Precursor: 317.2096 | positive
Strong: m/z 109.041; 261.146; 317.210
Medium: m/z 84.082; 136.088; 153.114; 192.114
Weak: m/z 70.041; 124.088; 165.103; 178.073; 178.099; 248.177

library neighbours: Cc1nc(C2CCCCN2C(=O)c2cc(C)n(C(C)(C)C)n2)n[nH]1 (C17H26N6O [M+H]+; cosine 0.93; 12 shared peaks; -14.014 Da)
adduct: [M+H]+
formula: C16H24N6O
fragments: 261.146 C12H17N6O+; 153.114 C7H13N4+; 136.088 C7H10N3+; 109.041 C5H5N2O+; 84.082 C5H10N+
diagnostic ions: 84.082 = tetrahydropyridinium (piperidine type)
groups: amide; piperidine; pyrazole
name: 1-(1-tert-butyl-5-methyl-1H-pyrazole-3-carbonyl)-2-(1H-1,2,4-triazol-3-yl)piperidine
smiles: Cc1cc(C(=O)N2CCCCC2c2nc[nH]n2)nn1C(C)(C)C
instrument: Bruker timsTOF Pro 2
collision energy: 20/40/60 eV combined
ccs: 178.2
